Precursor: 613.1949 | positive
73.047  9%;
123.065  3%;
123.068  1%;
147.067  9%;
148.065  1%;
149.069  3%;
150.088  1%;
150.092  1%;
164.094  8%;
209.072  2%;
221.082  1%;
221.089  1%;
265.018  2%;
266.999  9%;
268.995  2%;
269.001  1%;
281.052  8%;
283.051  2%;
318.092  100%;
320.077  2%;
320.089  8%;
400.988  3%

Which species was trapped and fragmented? [2M+Na]+
Exact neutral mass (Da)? 295.1024
Neutral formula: C10H21N3O3S2
Does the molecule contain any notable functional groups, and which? amide; sulfonamide; thioether
Annotation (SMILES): CC(C)N(C)C(=O)C1CSCN1S(=O)(=O)N(C)C
Instrument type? Bruker timsTOF Pro 2
CE: 60 eV
CCS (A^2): 232.6
